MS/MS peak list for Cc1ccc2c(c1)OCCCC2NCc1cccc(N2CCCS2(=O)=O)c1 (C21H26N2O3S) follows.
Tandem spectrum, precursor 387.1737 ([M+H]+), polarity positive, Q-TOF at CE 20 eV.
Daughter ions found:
strong (>30%): 161.0967 [C11H13O+]
medium (5-30%): 227.0854 210.0592 [C10H12NO2S+]
CCS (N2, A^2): 191.7
